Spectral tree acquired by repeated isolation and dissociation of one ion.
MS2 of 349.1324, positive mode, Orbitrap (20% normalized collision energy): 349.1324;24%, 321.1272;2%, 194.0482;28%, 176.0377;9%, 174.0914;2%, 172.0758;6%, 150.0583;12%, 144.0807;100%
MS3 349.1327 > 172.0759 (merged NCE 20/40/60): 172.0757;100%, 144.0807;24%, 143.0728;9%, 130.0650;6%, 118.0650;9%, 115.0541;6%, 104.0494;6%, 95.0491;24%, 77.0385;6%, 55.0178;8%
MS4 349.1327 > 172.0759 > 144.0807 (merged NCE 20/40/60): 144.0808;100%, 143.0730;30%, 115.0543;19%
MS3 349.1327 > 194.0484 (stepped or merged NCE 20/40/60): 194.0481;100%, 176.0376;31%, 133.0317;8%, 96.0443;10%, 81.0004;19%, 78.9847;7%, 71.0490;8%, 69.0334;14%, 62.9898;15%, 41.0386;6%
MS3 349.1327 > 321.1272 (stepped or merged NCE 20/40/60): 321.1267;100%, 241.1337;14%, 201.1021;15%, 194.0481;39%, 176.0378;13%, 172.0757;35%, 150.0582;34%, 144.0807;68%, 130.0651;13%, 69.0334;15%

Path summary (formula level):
C16H21N4O3S+ -(N2)-> C16H21N2O3S+
- By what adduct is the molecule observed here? [M+H]+
- Assigned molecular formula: C16H20N4O3S
- Give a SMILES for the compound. Cc1c(CC(=O)N2CCC(S(C)(=O)=O)C2)nnn1-c1ccccc1
